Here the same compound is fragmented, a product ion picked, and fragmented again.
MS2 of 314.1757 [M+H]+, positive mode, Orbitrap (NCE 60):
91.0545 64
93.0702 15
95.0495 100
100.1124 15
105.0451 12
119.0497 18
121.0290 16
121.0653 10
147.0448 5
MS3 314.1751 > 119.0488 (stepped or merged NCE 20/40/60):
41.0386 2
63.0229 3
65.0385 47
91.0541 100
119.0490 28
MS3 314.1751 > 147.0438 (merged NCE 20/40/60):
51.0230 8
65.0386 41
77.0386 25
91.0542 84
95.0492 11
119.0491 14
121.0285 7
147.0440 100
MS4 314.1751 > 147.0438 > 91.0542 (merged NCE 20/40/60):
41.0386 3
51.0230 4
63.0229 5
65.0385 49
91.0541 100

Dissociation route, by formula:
C19H24NO3+ -(C11H17NO2)-> C8H7O+
C19H24NO3+ -(C10H17NO)-> C9H7O2+ -(C2O2)-> C7H7+
1. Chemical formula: C19H23NO3
2. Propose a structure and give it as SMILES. CCN(CC)C(=O)c1ccccc1OCCOc1ccccc1
